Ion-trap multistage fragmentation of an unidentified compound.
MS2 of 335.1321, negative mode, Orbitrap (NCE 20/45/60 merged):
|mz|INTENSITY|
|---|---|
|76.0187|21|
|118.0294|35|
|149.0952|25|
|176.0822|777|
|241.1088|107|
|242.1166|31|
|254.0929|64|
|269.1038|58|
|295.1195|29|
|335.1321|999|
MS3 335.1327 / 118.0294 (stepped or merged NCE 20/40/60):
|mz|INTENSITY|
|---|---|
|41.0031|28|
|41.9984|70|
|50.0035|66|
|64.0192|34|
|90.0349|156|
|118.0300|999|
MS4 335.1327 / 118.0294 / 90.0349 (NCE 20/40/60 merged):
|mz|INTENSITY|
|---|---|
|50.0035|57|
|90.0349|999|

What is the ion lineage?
C16H17F2N4O2-, minus C9H13F2N3O gives C7H4NO-, minus CO gives C6H4N-
{"adduct": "[M-H]-", "formula": "C16H18F2N4O2", "smiles": "O=C(Nc1cc(C2CCCC2)[nH]n1)c1ccc(OCC(F)F)nc1"}
